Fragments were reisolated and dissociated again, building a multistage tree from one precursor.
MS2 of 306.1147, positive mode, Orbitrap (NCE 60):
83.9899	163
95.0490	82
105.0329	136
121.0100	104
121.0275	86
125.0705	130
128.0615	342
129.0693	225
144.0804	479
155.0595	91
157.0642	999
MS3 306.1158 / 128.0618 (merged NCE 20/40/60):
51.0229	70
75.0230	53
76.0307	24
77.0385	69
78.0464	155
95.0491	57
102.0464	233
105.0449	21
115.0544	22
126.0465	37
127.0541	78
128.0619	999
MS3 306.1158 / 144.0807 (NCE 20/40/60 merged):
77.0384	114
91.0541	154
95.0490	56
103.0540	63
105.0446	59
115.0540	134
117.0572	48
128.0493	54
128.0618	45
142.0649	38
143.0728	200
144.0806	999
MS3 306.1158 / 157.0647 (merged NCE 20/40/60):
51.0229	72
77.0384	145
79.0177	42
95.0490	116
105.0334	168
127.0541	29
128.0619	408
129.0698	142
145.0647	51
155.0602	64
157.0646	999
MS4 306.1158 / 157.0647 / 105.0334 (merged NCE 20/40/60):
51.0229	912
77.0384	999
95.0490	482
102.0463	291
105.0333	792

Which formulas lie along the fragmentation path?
C16H20NO3S+, minus C6H12NO3S gives C10H8+
C16H20NO3S+, minus C6H10O3S gives C10H10N+
C16H20NO3S+, minus C5H11NO2S gives C11H9O+, minus C4H4 gives C7H5O+
adduct: [M+H]+
formula: C16H19NO3S
smiles: CSCCC(NCc1ccc(-c2ccccc2)o1)C(=O)O
